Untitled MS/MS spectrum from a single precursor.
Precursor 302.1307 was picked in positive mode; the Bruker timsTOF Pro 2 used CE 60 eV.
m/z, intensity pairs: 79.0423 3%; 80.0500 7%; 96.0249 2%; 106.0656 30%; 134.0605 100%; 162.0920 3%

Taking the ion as [M+H]+, the neutral mass is 302.1307 - 1.0073 = 301.1234 Da.
32 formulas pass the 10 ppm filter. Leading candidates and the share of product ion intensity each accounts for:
C9H16FN9S +0.3 ppm, 100%
C13H17F2N3O3 -1.2 ppm, 100%
C16H16FN3O2 +2.6 ppm, 100%
C11H17ClFN7 +5.4 ppm, 100%
C11H14F3N7 -9.5 ppm, 100%
The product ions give C16H16FN3O2 and C11H14F3N7 the same support; formula: C16H16FN3O2 (+2.6 ppm, RDBE 10).
Major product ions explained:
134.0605 C8H8NO+, loss of C8H9FN2O
106.0656 C7H8N+, loss of C9H9FN2O2
80.0500 C5H6N+, loss of C11H11FN2O2
Fragment-to-structure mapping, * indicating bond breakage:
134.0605 *CCOC(*)c1ccncc1
80.0500 *c1ccncc1
So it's O=C(NC1CCCOC1c1ccncc1)c1ccncc1F, which fits C16H16FN3O2.
Stereo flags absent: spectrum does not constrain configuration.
